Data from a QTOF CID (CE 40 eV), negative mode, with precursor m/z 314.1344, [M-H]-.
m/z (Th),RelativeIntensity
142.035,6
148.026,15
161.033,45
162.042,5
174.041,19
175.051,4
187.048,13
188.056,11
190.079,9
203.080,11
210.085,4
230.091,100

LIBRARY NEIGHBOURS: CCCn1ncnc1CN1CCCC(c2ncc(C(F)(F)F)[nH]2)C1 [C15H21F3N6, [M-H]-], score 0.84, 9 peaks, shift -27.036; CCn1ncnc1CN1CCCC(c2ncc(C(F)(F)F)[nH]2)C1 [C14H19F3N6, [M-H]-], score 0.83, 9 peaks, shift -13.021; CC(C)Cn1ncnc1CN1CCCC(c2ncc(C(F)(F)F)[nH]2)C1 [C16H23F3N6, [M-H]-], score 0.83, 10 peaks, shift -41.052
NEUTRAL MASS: 315.1419
CANDIDATE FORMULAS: C12H16F3N7 (-0.8 ppm), C13H24ClF2NO3 (+1.3 ppm), C16H20F3NO2 (-9.3 ppm); 34 CHNOPSFCl formulas within 10 ppm
FORMULA: C12H16F3N7
NAME: 1-[(1-methyl-1H-1,2,3,4-tetrazol-5-yl)methyl]-3-[5-(trifluoromethyl)-1H-imidazol-2-yl]piperidine
SMILES: Cn1nnnc1CN1CCCC(c2ncc(C(F)(F)F)[nH]2)C1
